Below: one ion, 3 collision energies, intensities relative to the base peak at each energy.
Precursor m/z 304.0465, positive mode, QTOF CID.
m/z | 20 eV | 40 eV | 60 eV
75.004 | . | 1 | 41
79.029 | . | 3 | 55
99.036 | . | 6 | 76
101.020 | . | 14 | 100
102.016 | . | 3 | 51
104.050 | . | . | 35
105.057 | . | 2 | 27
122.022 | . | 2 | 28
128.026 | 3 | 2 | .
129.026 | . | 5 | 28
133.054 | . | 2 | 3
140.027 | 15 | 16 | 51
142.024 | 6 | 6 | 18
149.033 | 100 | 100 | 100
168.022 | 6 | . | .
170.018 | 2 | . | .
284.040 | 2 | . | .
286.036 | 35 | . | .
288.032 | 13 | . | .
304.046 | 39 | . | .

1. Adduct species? [M+H]+
2. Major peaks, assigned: 286.036 C12H8ClF3N3+, 149.033 C5H4F3N2+, 140.027 C7H7ClN+, 129.026 C5H3F2N2+, 105.057 C7H7N+, 104.050 C7H6N+, 99.036 C4H4FN2+, 79.029 C4H3N2+
3. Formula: C12H9ClF3N3O
4. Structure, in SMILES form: c1ccc(NC(=O)Cn2ccc(C(F)(F)F)n2)cc1Cl
